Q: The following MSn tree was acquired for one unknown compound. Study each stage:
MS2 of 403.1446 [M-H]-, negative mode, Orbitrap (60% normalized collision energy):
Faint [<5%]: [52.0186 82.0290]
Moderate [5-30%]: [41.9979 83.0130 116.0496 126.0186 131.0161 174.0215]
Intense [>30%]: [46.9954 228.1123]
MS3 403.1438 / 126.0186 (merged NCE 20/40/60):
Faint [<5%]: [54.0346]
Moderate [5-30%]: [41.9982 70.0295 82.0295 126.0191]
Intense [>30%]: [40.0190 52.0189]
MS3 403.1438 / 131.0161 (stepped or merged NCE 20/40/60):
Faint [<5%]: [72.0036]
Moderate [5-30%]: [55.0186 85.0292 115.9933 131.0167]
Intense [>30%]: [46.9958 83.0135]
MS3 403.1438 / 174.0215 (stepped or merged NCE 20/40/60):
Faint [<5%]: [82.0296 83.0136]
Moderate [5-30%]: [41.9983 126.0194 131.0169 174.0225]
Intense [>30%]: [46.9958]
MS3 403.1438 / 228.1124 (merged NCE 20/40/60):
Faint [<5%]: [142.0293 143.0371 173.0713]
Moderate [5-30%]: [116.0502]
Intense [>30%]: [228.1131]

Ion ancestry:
C19H23N4O4S-, minus C6H9NO3S gives C13H14N3O-
FORMULA: C19H24N4O4S
SMILES: CSCCC(NC(=O)N1CCN(C(=O)c2c[nH]c3ccccc23)CC1)C(=O)O
